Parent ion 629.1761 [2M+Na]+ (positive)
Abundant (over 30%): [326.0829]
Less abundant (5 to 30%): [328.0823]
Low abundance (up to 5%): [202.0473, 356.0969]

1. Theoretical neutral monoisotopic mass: 303.0929
2. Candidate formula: C16H17NO3S
3. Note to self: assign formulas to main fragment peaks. 326.0829 C16H17NNaO3S+
4. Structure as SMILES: Cc1ccc(C(C)NC(=O)c2ccc3c(c2)OCCO3)s1
5. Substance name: N-[1-(5-methylthiophen-2-yl)ethyl]-2,3-dihydro-1,4-benzodioxine-6-carboxamide
6. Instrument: Bruker timsTOF Pro 2
7. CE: 20/40/60 eV combined
8. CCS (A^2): 242.8
